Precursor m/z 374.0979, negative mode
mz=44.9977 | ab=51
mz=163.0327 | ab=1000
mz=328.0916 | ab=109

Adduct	[M+HCOO]-
Neutral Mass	329.0998
Formula	C17H16FN3OS
Smiles	Cc1cc(C)c(C#N)c(SCCC(=O)Nc2ccc(F)cc2)n1
Instrument	Orbitrap ID-X
Collision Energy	15% (normalized)
